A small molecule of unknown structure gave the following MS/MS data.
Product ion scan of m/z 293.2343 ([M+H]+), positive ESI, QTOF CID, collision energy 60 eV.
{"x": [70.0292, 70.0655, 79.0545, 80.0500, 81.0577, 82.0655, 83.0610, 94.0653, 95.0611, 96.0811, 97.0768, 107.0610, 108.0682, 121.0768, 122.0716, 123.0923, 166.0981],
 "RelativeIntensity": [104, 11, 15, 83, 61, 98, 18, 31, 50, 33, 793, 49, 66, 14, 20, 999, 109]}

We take [M+H]+, so the intact neutral weighs 293.2343 - 1.0073 = 292.2270 Da.
Got 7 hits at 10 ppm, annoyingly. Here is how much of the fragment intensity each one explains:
C13H29FN4O2 -1.5 ppm, 3%
C16H28N4O +2.4 ppm, 100%
C9H25FN10 +7.7 ppm, 42%
Note: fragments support C16H28N4O best. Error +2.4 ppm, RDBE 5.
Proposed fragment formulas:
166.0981 C8H12N3O+, loss of C8H17N
123.0923 C7H11N2+, loss of C9H18N2O
108.0682 C6H8N2+, loss of C10H21N2O
97.0768 C5H9N2+, loss of C11H20N2O
95.0611 C5H7N2+, loss of C11H22N2O
82.0655 C5H8N+, loss of C11H21N3O
81.0577 C5H7N+, loss of C11H22N3O
80.0500 C5H6N+, loss of C11H23N3O
70.0292 C3H4NO+, loss of C13H25N3
Here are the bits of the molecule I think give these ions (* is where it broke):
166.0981 *C(=O)NC(C)c1cnn(C)c1C
123.0923 *C(C)c1cnn(C)c1C
97.0768 *c1cnn(C)c1C
95.0611 *c1cnn(C)c1C
Verdict: Cc1c(C(C)NC(=O)N(C)CC2CCCCC2)cnn1C (formula C16H28N4O).
